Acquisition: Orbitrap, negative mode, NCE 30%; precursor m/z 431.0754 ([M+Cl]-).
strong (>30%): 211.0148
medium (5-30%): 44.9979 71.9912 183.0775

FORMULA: C17H18F2N4O3S
GROUPS: amide, methoxy, tertiary amine, benzene ring, pyrrolidine, thiazole, aryl fluoride
SMILES: COC1CC(C(N)=O)N(CC(=O)Nc2nc(-c3ccc(F)c(F)c3)cs2)C1
